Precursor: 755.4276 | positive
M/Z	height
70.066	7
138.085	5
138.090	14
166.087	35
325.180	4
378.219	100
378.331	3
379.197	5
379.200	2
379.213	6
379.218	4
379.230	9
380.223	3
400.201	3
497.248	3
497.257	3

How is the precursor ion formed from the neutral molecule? [2M+H]+. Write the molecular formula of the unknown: C23H27N3O2. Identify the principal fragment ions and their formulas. 378.219 C23H28N3O2+; 166.087 C9H12NO2+; 138.090 C8H12NO+; 70.066 C4H8N+. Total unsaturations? 12. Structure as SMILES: O=C(C1CCCN1C(=O)C1CC1)N1CCC(c2cccc3cnccc23)CC1. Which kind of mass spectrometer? Bruker timsTOF Pro 2. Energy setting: 20/40/60 eV combined. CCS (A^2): 271.3.
